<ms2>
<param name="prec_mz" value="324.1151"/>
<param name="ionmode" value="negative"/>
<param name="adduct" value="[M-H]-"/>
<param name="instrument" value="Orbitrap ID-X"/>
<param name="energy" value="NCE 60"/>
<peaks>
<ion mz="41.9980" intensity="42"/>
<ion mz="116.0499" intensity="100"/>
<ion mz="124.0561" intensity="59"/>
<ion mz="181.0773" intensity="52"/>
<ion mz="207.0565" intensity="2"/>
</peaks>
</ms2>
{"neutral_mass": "325.1227", "precursor_ion": "C18H15FN3O2-", "fragments": "116.0499 C8H6N-; 41.9980 CNO-", "diagnostic_ions": "41.9980 = cyanate", "formula": "C18H16FN3O2", "rdbe": "12", "groups": "amide; benzene ring; indole; aryl fluoride", "name": "N-(3-fluoro-4-methylphenyl)-2-[(1H-indol-3-yl)formamido]acetamide", "smiles": "Cc1ccc(NC(=O)CNC(=O)c2c[nH]c3ccccc23)cc1F"}
